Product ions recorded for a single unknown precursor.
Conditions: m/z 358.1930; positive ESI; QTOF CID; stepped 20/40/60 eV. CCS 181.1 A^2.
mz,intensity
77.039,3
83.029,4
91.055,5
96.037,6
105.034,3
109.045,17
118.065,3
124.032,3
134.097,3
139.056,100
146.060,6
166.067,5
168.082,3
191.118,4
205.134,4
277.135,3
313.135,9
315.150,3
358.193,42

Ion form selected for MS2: [M+H]+
Which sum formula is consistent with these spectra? C20H24FN3O2
Inferred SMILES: c1ncccc1C1C(CNCc2cccc(OC)c2F)CC(=O)N1CC
